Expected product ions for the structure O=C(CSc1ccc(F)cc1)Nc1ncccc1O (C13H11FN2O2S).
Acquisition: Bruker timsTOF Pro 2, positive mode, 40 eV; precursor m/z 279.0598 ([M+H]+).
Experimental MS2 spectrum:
mz,intensity,formula
111.056,999,C5H7N2O+
110.048,316,C5H6N2O+
141.018,244,C7H6FS+
94.029,108,C5H4NO+
123.056,107,
93.045,94,C5H5N2+
151.050,77,C7H7N2O2+
82.029,58,
82.053,23,C4H6N2+
134.048,23,C7H6N2O+
CCS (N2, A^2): 159.5
